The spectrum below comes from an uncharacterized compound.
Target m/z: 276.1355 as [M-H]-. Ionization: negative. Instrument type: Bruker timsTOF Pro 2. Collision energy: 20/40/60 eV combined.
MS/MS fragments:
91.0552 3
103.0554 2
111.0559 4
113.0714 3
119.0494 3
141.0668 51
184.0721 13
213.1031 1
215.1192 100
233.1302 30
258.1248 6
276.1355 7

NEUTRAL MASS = 277.1426
FORMULA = C14H19N3O3
GROUPS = amide, alcohol, urea, benzene ring, pyrrolidine
SMILES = NC(=O)N1CCC(NC(=O)C(O)Cc2ccccc2)C1
